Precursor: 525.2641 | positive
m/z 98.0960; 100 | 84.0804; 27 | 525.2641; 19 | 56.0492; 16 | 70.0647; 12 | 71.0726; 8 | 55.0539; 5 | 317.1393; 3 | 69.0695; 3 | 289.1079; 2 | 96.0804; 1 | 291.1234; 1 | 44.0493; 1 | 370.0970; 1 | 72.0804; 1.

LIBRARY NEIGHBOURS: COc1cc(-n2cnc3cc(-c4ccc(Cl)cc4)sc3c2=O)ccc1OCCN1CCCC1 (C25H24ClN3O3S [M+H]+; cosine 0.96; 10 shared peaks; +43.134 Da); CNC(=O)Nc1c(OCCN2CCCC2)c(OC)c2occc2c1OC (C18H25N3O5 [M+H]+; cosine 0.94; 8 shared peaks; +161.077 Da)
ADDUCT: [M+H]+
NEUTRAL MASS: 524.2570
CANDIDATE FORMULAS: C27H36N6O3S (-0.3 ppm), C22H43Cl2N6O2P (+1.2 ppm), C18H36N8O10 (+2.6 ppm), C23H44N2O7S2 (-4.1 ppm); 147 CHNOPSFCl formulas within 5 ppm
FORMULA: C27H36N6O3S
FRAGMENTS: 98.0960 C6H12N+; 84.0804 C5H10N+; 71.0726 C4H9N+; 70.0647 C4H8N+; 56.0492 C3H6N+; 55.0539 C4H7+
CLASS: Benzenesulfonamides
GROUPS: tertiary amine, aniline nitrogen, sulfonamide, benzene ring, pyrrolidine, pyrimidine
SMILES: Cc1cnc(Nc2ccc(OCCN3CCCC3)cc2)nc1Nc1cccc(S(=O)(=O)NC(C)(C)C)c1
NAME: Fedratinib
INSTRUMENT: Orbitrap ID-X
COLLISION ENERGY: merged NCE 15/20/45/60
